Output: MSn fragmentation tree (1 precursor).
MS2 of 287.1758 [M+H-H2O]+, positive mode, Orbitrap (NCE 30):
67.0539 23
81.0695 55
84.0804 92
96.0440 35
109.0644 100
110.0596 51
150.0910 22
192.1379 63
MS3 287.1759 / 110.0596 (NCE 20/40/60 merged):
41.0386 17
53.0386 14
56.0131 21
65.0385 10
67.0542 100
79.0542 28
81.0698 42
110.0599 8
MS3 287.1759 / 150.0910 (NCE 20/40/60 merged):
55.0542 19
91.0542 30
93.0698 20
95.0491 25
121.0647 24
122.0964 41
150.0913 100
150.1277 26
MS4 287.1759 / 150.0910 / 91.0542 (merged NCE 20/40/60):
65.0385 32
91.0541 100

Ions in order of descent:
C17H23N2O2+, minus C11H15NO gives C6H8NO+
C17H23N2O2+, minus C8H11NO gives C9H12NO+, minus C2H5NO gives C7H7+
1. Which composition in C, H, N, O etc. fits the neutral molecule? C17H24N2O3
2. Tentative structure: C1CC(Oc2ccccn2)CCN1C(=O)CC(C)(O)C1CC1
